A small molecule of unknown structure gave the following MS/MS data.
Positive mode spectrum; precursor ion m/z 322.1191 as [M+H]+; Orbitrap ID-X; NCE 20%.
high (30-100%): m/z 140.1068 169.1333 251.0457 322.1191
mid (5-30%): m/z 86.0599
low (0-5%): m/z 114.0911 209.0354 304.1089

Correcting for [M+H]+, the parent compound comes out at 322.1191 - 1.0073 = 321.1118 Da.
Taking C13H18F3N3OS from the 25 candidates at 5 ppm (-1.4 ppm error, RDBE 5).
Taking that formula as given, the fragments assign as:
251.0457 C9H10F3N2OS+, loss of C4H9N
169.1333 C9H17N2O+, loss of C4H2F3NS
140.1068 C8H14NO+, loss of C5H5F3N2S
86.0599 C4H8NO+, loss of C9H11F3N2S
Formula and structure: C13H18F3N3OS; CC(=O)N1CCN(Cc2ncc(C(F)(F)F)s2)C(C)(C)C1
